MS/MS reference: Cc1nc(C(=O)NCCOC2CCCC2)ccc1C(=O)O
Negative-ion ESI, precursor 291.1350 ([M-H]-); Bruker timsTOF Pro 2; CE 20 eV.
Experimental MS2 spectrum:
+++ > 30 % | 247.1454
++ 5–30 % | 291.1368, 161.0724
CCS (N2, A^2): 182.1
